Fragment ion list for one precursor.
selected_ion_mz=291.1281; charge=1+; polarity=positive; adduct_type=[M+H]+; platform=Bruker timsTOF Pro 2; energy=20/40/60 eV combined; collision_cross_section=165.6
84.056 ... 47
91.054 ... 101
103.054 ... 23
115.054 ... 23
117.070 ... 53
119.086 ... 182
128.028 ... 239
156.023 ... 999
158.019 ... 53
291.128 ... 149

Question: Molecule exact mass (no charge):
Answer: 290.1201
Question: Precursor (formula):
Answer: C14H19N4OS+
Question: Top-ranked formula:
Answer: C14H18N4OS
Question: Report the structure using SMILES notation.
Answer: Cc1ccccc1CCNC(=O)CSc1nncn1C
Question: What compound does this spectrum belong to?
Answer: 2-[(4-methyl-4H-1,2,4-triazol-3-yl)sulfanyl]-N-[2-(2-methylphenyl)ethyl]acetamide
